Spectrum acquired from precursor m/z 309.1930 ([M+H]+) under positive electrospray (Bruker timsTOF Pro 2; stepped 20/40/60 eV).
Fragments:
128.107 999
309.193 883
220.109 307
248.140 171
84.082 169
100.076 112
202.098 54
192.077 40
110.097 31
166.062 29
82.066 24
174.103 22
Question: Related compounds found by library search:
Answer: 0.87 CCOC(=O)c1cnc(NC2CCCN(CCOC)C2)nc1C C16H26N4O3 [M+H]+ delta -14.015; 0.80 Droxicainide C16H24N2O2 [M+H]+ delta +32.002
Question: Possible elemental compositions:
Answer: C12H25FN4O4 (-0.8 ppm), C13H29N2O4P (-2.5 ppm), C15H24N4O3 (+2.9 ppm); 14 CHNOPSFCl formulas within 10 ppm
Question: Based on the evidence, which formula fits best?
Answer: C15H24N4O3
Question: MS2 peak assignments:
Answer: 248.140 C13H18N3O2+; 220.109 C11H14N3O2+; 128.107 C7H14NO+
Question: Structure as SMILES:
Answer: CCOC(=O)c1cnc(NC2CCCN(CCO)C2)nc1C
Question: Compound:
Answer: ethyl 2-{[1-(2-hydroxyethyl)piperidin-3-yl]amino}-4-methylpyrimidine-5-carboxylate
